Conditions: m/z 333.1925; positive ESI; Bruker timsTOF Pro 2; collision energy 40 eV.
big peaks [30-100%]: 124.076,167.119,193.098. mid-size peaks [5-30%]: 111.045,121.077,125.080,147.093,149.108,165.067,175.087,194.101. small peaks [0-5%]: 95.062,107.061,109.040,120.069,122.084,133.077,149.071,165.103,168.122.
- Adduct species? [M+H]+
- Assigned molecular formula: C17H24N4O3
- Translate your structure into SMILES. CCc1nc(C)c(CNC(=O)C2CCCOC2c2nccn2C)o1
